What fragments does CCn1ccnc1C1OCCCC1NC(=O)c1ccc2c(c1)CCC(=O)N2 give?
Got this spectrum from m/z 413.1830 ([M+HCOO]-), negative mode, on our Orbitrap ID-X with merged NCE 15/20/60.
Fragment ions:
s [above 30% of base peak]: 44.9977 146.0606 [C9H8NO-] 367.1769 [C20H23N4O3-]. m [5-30%]: 171.0552 189.0657.
